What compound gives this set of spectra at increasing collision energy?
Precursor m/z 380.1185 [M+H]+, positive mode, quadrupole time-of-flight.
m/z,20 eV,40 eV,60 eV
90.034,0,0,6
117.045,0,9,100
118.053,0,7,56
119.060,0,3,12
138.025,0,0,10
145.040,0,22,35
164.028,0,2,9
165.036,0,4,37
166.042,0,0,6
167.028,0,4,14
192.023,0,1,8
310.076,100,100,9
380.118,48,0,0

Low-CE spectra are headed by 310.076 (C15H12N5OS+); high-CE spectra are headed by 117.045 (C7H5N2+).
Exercise: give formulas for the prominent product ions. 310.076 C15H12N5OS+; 145.040 C8H5N2O+; 118.053 C7H6N2+; 117.045 C7H5N2+. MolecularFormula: C19H17N5O2S. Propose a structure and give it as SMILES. CCCC(=O)Nc1nc2ccc(NC(=O)c3ccnc4[nH]ccc34)cc2s1.
